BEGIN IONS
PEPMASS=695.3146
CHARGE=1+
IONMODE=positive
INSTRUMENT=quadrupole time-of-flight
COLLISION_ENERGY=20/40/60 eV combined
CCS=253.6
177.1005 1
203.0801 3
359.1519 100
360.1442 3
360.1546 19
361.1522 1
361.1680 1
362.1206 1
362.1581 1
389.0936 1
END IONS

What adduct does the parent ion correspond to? [2M+Na]+. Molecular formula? C16H24N4O2S. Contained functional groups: lactam; urea; thiazole. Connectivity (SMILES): CCc1cnc(C(C)NC(=O)NCC2CC(=O)N(C3CC3)C2)s1.
